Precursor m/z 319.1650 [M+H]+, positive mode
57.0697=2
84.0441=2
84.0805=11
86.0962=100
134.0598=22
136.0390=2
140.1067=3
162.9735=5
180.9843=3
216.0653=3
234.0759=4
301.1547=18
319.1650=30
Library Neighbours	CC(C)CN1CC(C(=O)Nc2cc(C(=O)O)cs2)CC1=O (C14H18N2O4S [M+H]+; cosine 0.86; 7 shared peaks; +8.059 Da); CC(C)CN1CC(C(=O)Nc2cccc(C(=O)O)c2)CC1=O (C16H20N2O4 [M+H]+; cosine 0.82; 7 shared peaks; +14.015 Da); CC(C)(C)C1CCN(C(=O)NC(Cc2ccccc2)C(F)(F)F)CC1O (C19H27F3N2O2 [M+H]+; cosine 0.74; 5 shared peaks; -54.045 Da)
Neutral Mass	318.1580
Candidate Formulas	C17H22N2O4 (-0.7 ppm), C10H22N8O2S (-2.9 ppm), C14H23FN2O5 (-4.3 ppm); 20 CHNOPSFCl formulas within 5 ppm
Formula	C17H22N2O4
Fragments	301.1547 C17H21N2O3+, 134.0598 C8H8NO+, 86.0962 C5H12N+
Diagnostic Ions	57.0697 = butyl cation
Smiles	Cc1ccc(NC(=O)C2CC(=O)N(CC(C)C)C2)cc1C(=O)O
Instrument	Orbitrap ID-X
Collision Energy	20% (normalized)
